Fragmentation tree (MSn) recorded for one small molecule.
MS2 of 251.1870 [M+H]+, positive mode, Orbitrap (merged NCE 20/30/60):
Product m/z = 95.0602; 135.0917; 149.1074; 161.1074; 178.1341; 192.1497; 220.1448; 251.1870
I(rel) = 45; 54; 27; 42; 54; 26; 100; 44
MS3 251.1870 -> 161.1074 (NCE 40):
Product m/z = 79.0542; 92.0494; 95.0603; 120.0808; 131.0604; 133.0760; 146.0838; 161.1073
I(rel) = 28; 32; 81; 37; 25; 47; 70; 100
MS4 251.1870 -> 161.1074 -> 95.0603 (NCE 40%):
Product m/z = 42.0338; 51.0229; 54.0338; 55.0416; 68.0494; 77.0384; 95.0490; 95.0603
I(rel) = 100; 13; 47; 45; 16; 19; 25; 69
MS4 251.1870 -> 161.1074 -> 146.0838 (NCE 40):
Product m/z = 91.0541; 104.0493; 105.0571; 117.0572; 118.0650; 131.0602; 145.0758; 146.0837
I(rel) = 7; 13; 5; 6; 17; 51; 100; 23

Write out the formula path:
C13H23N4O+ -(C3H10N2O)-> C10H13N2+ -(C5H6)-> C5H7N2+
C13H23N4O+ -(C3H10N2O)-> C10H13N2+ -(CH3)-> C9H10N2+
Q: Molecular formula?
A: C13H22N4O
Q: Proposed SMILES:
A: CC(=O)NCC1CCCN(C)C1c1cnn(C)c1
